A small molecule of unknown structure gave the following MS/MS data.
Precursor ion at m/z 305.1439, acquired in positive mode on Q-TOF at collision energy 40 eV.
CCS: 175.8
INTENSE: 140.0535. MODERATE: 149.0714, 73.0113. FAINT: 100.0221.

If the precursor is [M+H]+, then M = 305.1439 - 1.0073 = 304.1366 Da.
formula_candidates=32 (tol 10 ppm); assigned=C15H20N4OS; error=+2.8 ppm; rdbe=8
Reading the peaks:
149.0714 C8H9N2O+, loss of C7H12N2S
140.0535 C7H10NS+, loss of C8H11N3O
100.0221 C4H6NS+, loss of C11H15N3O
Portions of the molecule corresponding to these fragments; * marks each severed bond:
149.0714 *C(=O)c1cc2n(n1)CCCC2
140.0535 *C(C)(C)c1ncc(C)s1
100.0221 *c1ncc(C)s1
The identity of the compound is Cc1cnc(C(C)(C)NC(=O)c2cc3n(n2)CCCC3)s1, formula C15H20N4OS.
